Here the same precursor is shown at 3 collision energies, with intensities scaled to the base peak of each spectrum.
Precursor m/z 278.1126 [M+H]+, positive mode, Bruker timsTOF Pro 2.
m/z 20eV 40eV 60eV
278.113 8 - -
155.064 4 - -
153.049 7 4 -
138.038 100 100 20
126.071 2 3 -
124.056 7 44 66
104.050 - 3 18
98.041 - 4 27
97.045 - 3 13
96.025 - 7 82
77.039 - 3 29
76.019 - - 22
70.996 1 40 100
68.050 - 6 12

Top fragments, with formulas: 138.038 C7H8NS+; 124.056 C7H7FN+; 104.050 C7H6N+; 98.041 C5H5FN+; 96.025 C5H3FN+; 76.019 C5H2N+. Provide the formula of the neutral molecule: C14H16FN3S. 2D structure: CC(NCc1csc(C2CC2)n1)c1cncc(F)c1.
